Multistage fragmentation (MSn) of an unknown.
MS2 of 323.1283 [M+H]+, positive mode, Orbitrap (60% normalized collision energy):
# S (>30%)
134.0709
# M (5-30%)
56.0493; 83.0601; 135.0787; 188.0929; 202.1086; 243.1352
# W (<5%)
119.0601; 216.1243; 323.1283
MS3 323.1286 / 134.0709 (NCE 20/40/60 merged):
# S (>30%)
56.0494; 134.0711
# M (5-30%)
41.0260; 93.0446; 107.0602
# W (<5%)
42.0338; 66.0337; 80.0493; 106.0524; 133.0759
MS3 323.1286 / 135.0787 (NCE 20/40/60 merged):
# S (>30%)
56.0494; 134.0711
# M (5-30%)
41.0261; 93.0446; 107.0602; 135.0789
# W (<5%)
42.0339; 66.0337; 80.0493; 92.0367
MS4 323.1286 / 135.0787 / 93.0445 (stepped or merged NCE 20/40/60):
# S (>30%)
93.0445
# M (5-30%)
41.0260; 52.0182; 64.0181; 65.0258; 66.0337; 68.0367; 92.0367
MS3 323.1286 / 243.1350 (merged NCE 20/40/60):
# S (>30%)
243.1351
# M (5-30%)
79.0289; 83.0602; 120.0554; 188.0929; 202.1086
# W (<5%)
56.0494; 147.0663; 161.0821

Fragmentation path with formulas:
C13H19N6O2S+, minus C6H11N3O2S gives C7H8N3+
C13H19N6O2S+, minus C6H10N3O2S gives C7H9N3+, minus C2H4N gives C5H5N2+
C13H19N6O2S+, minus CH4O2S gives C12H15N6+
{"formula": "C13H18N6O2S", "smiles": "Cc1nccn1-c1ccc(N2CCN(S(C)(=O)=O)CC2)nn1"}
